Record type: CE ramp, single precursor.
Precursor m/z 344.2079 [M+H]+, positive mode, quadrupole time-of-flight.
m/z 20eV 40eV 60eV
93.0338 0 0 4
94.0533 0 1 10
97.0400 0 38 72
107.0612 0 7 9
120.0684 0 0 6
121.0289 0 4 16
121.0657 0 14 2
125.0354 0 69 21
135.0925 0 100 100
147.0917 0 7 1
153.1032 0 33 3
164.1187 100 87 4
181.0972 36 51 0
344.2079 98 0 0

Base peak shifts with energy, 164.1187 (C9H14N3+) first, then 135.0925 (C8H11N2+) at the top of the ramp.
Q: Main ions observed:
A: 181.0972 C9H13N2O2+, 164.1187 C9H14N3+, 153.1032 C8H13N2O+, 135.0925 C8H11N2+, 125.0354 C5H5N2O2+, 97.0400 C4H5N2O+
Q: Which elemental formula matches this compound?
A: C18H25N5O2
Q: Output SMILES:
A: CC(C)Cn1[nH]c(CC(=O)N2CCCC(c3ncccn3)C2)cc1=O
